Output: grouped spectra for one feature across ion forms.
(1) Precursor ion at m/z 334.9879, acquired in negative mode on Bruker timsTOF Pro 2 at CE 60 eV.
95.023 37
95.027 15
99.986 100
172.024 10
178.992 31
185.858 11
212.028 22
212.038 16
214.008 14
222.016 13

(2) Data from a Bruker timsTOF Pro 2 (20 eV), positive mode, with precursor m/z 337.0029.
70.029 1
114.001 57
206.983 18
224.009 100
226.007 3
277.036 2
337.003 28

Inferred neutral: 335.9952 from 334.9879 as [M-H]-, 335.9956 from 337.0029 as [M+H]+
From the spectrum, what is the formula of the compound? C12H8ClF3N2O2S
Fragmentation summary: from the [M+H]+ precursor, 224.009 C8H6ClF3NO+
Any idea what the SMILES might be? C(=O)(NCc1csc(=O)[nH]1)c1ccc(C(F)(F)F)cc1Cl
Best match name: 2-chloro-N-[(2-oxo-2,3-dihydro-1,3-thiazol-4-yl)methyl]-4-(trifluoromethyl)benzamide
